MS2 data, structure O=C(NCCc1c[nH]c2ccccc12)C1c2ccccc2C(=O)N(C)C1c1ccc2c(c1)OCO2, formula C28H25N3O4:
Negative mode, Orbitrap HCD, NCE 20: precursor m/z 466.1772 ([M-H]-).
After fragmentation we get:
41.9979(41) 158.0598(37) 185.0705(100) 280.0958(81) 303.1121(6) 466.1748(17)
